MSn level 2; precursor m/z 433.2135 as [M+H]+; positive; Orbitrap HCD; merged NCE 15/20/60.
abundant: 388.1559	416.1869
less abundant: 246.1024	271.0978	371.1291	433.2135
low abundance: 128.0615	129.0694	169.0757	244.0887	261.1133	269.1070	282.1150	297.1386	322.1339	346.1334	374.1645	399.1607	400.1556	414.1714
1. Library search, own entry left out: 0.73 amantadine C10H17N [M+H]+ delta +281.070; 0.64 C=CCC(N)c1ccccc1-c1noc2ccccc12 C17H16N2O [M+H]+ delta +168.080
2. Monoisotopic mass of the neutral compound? 432.2062
3. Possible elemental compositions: C27H24N6 (0.0 ppm), C16H37N2O7PS (+0.7 ppm), C26H28F4O (-3.3 ppm); 66 CHNOPSFCl formulas within 5 ppm
4. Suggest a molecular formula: C27H24N6
5. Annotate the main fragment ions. 416.1869 C27H22N5+; 388.1559 C25H18N5+; 371.1291 C25H15N4+
6. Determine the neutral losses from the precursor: H3N (ammonia) to 416.1869
7. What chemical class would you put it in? Phenylpyridines
8. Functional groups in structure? primary amine; benzene ring; pyridine; imidazole
9. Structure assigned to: miransertib
10. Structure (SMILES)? Nc1ncccc1-c1nc2ccc(-c3ccccc3)nc2n1-c1ccc(C2(N)CCC2)cc1
